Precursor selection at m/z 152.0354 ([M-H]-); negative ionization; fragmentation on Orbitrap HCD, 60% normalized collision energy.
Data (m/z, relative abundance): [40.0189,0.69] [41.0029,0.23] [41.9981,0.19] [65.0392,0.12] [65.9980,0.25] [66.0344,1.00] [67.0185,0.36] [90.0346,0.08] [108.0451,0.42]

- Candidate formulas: C7H7NO3 (+0.5 ppm), C5H9F2NS (+2.0 ppm)
- Which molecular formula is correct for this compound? C7H7NO3
- What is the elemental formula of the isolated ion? C7H6NO3-
- Peak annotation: 108.0451 C6H6NO-; 90.0346 C6H4N-; 65.0392 C5H5-
- Which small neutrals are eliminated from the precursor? CO2 (carbon dioxide) to 108.0451
- What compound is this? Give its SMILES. Nc1ccc(C(=O)O)c(O)c1
- What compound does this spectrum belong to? 4-Aminosalicylic acid
